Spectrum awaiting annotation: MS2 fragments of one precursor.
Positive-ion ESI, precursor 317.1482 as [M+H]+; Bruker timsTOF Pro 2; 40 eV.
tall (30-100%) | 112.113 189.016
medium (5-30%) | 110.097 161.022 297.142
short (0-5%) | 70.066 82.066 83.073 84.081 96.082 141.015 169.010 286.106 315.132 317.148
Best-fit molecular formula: C15H19F3N2O2. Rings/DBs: 6. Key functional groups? amide, phenol, tertiary amine, benzene ring, piperidine, trifluoromethyl. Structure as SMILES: CN1CCC(CNC(=O)c2cc(O)ccc2C(F)(F)F)CC1.
